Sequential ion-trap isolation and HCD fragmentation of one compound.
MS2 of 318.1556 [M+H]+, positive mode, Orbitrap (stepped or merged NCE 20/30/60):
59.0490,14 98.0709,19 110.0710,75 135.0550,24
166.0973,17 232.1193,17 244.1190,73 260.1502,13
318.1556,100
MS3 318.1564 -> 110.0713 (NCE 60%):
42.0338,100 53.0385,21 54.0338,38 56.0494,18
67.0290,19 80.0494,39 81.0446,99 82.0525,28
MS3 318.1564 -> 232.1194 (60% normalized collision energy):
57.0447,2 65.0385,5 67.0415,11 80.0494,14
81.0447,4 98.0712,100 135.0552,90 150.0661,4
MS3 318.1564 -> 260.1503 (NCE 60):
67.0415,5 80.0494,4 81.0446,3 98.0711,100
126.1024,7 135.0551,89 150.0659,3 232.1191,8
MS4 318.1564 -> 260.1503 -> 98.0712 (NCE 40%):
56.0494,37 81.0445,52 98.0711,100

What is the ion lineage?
C15H20N5O3+ -(C10H12N2O3)-> C5H8N3+
C15H20N5O3+ -(C4H6O2)-> C11H14N5O+
C15H20N5O3+ -(C2H2O2)-> C13H18N5O+ -(C9H10N2O)-> C4H8N3+
Formula: C15H19N5O3
Smiles: CCOCC(=O)Nc1cc(C)nn1-c1nc(=O)c2c([nH]1)CCC2
